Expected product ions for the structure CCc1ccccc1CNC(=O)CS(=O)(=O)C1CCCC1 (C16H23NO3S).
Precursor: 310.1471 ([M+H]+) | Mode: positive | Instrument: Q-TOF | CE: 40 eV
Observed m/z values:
119.0856 ... 999
117.0699 ... 215
115.0548 ... 22
103.0550 ... 68
93.0696 ... 29
91.0543 ... 268
77.0388 ... 26
Collision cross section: 176.3
